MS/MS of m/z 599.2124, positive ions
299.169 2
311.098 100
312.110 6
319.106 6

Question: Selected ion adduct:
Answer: [2M+Na]+
Question: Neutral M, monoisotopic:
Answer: 288.1110
Question: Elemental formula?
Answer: C15H16N2O4
Question: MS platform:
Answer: Bruker timsTOF Pro 2
Question: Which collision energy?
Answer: 20 eV
Question: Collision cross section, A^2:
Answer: 235.8
